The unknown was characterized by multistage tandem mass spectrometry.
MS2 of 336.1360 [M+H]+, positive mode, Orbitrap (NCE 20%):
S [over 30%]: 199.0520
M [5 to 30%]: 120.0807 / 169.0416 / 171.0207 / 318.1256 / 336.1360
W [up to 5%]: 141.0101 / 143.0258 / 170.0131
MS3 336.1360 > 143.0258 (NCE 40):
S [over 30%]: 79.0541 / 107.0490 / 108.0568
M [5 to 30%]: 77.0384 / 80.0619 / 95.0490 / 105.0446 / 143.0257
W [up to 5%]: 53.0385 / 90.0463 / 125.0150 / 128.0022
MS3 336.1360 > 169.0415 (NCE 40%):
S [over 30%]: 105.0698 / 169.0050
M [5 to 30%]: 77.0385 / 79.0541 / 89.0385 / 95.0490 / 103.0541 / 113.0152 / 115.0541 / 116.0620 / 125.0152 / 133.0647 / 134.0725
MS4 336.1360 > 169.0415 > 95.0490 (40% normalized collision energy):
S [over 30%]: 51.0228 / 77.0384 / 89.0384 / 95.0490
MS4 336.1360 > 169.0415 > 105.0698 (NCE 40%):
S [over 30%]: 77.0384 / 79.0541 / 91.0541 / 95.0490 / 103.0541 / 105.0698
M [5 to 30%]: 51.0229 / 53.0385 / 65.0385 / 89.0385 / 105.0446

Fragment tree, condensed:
C18H23ClNO3+ -(C11H15NO2)-> C7H8ClO+
C18H23ClNO3+ -(C9H13NO2)-> C9H10ClO+ -(CHClO)-> C8H9+
FORMULA: C18H22ClNO3
SMILES: c1ccc(C(O)CNCc2cc(Cl)cc(OC)c2OCC)cc1
